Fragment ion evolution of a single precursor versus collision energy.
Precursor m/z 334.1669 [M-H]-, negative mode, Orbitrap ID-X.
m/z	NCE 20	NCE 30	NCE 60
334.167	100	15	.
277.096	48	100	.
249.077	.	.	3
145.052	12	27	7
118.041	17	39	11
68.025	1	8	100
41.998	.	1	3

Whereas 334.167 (C19H20N5O-) is the most intense fragment under gentle conditions, 68.025 (C2H2N3-) prevails under harsh ones.
{"fragments": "277.096 C15H11N5O-, 145.052 C7H5N4-, 68.025 C2H2N3-", "formula": "C19H21N5O", "smiles": "c1cccc(C(NC(=O)c2ccnc(-n3cncn3)c2)C(C)(C)C)c1"}
